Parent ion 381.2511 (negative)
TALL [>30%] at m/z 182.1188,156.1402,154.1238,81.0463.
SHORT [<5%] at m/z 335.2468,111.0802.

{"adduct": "[M+HCOO]-", "candidate_formulas": "C18H32N4O2 (+1.1 ppm), C13H33ClN8 (+3.6 ppm), C17H37ClN2O2 (-4.3 ppm), C14H28N10 (+9.1 ppm); 13 CHNOPSFCl formulas within 10 ppm", "formula": "C18H32N4O2", "groups": "alcohol; urea; imidazole", "smiles": "C1(C(C)(CO)NC(=O)NCC(C)Cn2ccnc2C)CCCCC1", "instrument": "Bruker timsTOF Pro 2", "collision_energy": "40 eV", "ccs": "196.4"}
